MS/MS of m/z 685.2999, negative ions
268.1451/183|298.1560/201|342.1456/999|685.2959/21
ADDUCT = [2M-H]-
FORMULA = C18H21N3O4
SMILES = c1c(C(=O)N2CCC(C3OCCC3C(=O)O)CC2)[nH]c2ncccc12
INSTRUMENT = Bruker timsTOF Pro 2
COLLISION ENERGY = 20/40/60 eV combined
CCS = 255.6
